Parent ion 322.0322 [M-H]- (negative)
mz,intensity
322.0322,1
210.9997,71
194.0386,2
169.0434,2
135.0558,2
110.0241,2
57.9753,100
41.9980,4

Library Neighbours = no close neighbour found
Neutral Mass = 323.0398
Candidate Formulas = C13H13N3O3S2 (-1.1 ppm), C21H9NOS (-3.1 ppm), C7H10ClF4N5O3 (-4.2 ppm); 44 CHNOPSFCl formulas within 5 ppm
Formula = C13H13N3O3S2
Groups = amide, furan, thiophene
Smiles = Cc1sc(NC(=S)NC(=O)c2ccco2)c(C(N)=O)c1C
Instrument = Orbitrap ID-X, MSn scans merged into one pseudo-MS2
Collision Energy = NCE 15/20/40/60 merged
